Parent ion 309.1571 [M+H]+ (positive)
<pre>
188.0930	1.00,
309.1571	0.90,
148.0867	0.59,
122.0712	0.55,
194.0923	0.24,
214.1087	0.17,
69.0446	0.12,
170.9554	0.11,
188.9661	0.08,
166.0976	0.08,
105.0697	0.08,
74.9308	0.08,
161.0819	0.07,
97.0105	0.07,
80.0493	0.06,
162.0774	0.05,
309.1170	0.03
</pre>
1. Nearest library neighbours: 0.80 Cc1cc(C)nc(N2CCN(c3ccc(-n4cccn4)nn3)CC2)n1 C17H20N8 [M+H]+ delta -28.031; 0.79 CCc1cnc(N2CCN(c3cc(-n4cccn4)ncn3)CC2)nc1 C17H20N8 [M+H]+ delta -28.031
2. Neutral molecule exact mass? 308.1498
3. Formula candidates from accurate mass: C15H16N8 (+0.1 ppm), C12H17FN8O (-3.6 ppm), C14H20F4N2O (-4.4 ppm), C14H20N4O4 (+4.4 ppm); 11 CHNOPSFCl formulas within 5 ppm
4. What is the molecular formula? C15H16N8
5. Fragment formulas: 214.1087 C11H12N5+; 188.0930 C9H10N5+; 148.0867 C8H10N3+; 122.0712 C6H8N3+; 69.0446 C3H5N2+
6. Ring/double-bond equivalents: 12
7. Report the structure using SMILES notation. N1(c2ncccn2)CCN(c2cc(-n3ccnc3)ncn2)CC1
8. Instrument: Orbitrap ID-X
9. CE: NCE 45%
